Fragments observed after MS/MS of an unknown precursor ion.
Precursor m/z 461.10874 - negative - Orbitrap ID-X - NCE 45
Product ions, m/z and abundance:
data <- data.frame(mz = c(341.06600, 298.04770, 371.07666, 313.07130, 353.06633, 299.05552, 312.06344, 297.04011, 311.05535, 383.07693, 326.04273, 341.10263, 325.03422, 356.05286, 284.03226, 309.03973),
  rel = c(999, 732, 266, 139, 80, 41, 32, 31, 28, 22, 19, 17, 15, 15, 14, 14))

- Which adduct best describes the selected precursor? [M-H]-
- Formula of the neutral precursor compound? C22H22O11
- Which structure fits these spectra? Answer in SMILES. COc1cc(-c2cc(=O)c3c(O)c(C4OC(CO)C(O)C(O)C4O)c(O)cc3o2)ccc1O
- Exam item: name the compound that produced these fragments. Isoscoparin
- Organisms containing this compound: Isatis tinctoria, Gentiana sino-ornata and others
